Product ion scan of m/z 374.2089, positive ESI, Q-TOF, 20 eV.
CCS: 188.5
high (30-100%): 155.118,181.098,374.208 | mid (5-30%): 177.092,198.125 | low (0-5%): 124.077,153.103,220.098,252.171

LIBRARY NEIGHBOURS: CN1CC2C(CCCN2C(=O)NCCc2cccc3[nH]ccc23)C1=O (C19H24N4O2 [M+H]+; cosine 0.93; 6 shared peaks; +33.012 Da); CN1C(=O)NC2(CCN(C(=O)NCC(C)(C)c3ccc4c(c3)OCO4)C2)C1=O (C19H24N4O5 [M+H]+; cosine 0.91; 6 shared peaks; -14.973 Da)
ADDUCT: [M+H]+
FORMULA: C20H27N3O4
FRAGMENTS: 198.125 C9H16N3O2+, 181.098 C9H13N2O2+, 177.092 C11H13O2+, 155.118 C8H15N2O+, 153.103 C8H13N2O+
SMILES: CN1CC2C(CCCN2C(=O)NCC(C)(C)c2ccc3c(c2)OCO3)C1=O
